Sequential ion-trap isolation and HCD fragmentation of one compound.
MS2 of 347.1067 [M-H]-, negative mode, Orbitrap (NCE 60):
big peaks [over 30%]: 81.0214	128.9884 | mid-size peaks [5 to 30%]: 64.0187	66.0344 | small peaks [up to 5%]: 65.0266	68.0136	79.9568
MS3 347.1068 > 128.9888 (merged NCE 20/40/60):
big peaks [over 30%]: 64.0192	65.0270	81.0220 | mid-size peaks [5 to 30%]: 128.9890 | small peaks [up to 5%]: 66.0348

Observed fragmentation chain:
C17H19N2O4S- -(C13H16NO2)-> C4H3NO2S-
Formula: C17H20N2O4S
Smiles: S(=O)(=O)(c1c[nH]c(C(=O)O)c1)N(Cc1ccccc1)C(C)C1CC1
